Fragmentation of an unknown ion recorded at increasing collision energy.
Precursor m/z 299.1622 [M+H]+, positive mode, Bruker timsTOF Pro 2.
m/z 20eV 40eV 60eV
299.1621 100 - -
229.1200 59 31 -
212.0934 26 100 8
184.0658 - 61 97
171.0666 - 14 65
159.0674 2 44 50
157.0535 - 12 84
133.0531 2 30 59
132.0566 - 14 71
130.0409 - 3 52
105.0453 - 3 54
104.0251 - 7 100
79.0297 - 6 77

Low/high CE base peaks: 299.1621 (C15H19N6O+) / 104.0251 (C5H2N3+).
Q: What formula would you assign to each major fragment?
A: 229.1200 C11H13N6+; 212.0934 C11H10N5+; 171.0666 C9H7N4+; 159.0674 C8H7N4+; 157.0535 C8H5N4+; 133.0531 C6H5N4+; 132.0566 C7H6N3+; 130.0409 C7H4N3+
Q: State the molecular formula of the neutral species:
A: C15H18N6O
Q: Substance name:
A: 3-{3-[5-(propan-2-yl)-1,2,4-oxadiazol-3-yl]piperidin-1-yl}pyrazine-2-carbonitrile
Q: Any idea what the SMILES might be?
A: CC(C)c1nc(C2CCCN(c3nccnc3C#N)C2)no1
